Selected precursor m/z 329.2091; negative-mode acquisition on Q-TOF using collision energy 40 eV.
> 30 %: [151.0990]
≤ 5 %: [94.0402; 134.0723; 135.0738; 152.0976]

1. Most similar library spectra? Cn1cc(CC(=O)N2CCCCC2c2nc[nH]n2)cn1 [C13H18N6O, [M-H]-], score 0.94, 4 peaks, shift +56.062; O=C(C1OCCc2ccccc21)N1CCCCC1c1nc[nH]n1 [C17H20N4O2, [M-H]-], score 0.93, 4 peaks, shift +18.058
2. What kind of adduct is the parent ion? [M-H]-
3. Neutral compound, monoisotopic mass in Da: 330.2168
4. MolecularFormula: C17H26N6O
5. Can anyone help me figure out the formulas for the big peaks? 151.0990 C7H11N4-
6. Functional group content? amide, piperidine, pyrazole
7. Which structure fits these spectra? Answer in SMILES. CCc1nn(C)c(CC)c1CC(=O)N1CCCCC1c1nc[nH]n1
